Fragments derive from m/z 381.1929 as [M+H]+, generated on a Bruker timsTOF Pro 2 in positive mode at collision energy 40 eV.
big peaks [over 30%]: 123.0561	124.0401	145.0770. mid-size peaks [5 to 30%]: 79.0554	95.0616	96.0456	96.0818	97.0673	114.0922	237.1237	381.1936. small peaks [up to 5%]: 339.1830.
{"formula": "C21H24N4O3", "groups": "amide, alcohol, benzene ring, imidazole", "smiles": "O=C(CCc1ccon1)NC1CC(Cn2ccnc2-c2ccccc2)CC1O", "name": "rac-N-[(1R,2R)-2-hydroxy-4-[(2-phenyl-1H-imidazol-1-yl)methyl]cyclopentyl]-3-(1,2-oxazol-3-yl)propanamide"}
